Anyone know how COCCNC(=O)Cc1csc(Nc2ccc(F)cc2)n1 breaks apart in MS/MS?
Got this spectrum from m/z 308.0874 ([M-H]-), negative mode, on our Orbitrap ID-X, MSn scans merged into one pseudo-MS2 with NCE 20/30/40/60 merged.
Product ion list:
moz = 41.014 relInt = 16
moz = 64.019 relInt = 3 id = C4H2N-
moz = 88.019 relInt = 3 id = C6H2N-
moz = 115.030 relInt = 6
moz = 135.036 relInt = 100
moz = 192.016 relInt = 7 id = C9H5FN2S-
moz = 207.039 relInt = 60 id = C10H8FN2S-
moz = 308.086 relInt = 4 id = C14H15FN3O2S-
